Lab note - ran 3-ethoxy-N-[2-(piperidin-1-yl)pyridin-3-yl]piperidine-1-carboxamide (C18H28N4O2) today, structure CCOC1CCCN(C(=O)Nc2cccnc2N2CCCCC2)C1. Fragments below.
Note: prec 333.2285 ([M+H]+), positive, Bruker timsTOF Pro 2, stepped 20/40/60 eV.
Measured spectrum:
low abundance: 84.082 / 128.071 / 174.067
less abundant: 120.057 / 130.123 / 136.051 / 148.051 / 202.099 / 333.229
abundant: 204.114
Ion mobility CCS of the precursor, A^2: 178.3
